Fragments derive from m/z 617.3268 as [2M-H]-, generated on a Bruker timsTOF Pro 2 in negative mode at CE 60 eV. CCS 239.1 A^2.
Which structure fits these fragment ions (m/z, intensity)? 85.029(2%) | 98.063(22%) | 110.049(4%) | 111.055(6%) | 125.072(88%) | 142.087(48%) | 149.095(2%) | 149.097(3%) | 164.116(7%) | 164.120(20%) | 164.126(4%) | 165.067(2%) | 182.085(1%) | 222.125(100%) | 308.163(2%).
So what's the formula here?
C15H23N3O4
SMILES:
Cc1nn(C)c(C)c1OCC(=O)N(CC(C)C(=O)O)C1CC1
